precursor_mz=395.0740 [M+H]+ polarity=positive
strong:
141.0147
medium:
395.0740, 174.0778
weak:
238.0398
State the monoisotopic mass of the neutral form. 394.0660
Candidate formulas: C25H14O3S (+0.9 ppm), C15H12F2N6O3S (+1.9 ppm), C14H23Cl2F2O4P (-3.0 ppm); 109 CHNOPSFCl formulas within 5 ppm
What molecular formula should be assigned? C15H12F2N6O3S
Top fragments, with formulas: 238.0398 C8H8N5O2S+, 174.0778 C8H8N5+, 141.0147 C7H3F2O+
Q: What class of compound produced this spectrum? Benzene and substituted derivatives / Benzenesulfonamides
Which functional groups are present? aniline nitrogen; sulfonamide; benzene ring; aryl fluoride
Candidate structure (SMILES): Nc1nc(Nc2ccc(S(N)(=O)=O)cc2)nn1C(=O)c1c(F)cccc1F
Instrument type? Orbitrap ID-X
Energy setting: NCE 20
